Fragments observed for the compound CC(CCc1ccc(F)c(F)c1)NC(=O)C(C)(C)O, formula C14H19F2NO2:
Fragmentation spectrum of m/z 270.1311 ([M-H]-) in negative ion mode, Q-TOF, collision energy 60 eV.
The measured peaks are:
73.0085 | 219;
93.0148 | 803;
113.0214 | 999;
165.0515 | 26
